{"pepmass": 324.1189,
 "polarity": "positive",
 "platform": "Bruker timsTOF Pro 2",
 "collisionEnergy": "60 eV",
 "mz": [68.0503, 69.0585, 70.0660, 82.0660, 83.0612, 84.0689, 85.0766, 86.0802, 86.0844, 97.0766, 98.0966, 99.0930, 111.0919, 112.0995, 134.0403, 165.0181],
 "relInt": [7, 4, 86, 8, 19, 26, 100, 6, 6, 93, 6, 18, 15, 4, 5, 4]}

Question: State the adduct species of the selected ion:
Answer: [M+H]+
Question: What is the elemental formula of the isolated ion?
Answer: C15H19FN3O2S+
Question: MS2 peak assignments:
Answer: 97.0766 C5H9N2+, 85.0766 C4H9N2+, 70.0660 C4H8N+
Question: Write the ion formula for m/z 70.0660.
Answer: C4H8N+
Question: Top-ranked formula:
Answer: C15H18FN3O2S
Question: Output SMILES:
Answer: C1CN(C2CCC2)CCN1S(=O)(=O)c1cccc(F)c1C#N
